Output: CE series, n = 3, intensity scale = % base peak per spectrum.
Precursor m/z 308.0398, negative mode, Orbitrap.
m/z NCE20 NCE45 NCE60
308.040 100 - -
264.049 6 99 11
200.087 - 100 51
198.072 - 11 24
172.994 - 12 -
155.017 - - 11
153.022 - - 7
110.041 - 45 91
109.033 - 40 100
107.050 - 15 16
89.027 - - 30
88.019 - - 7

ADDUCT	[M-H]-
FRAGMENTS	264.049 C13H11FNO2S-, 155.017 C7H7O2S-, 110.041 C6H5FN-, 89.027 C6H3N-
FORMULA	C14H12FNO4S
SMILES	Cc1cccc(S(=O)(=O)Nc2ccc(C(=O)O)c(F)c2)c1
